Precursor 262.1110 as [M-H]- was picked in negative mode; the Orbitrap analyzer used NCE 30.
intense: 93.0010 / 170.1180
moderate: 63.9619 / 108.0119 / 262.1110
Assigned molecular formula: C11H21NO4S
Compound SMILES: CCS(=O)(=O)NC(CC1CCCCC1)C(=O)O
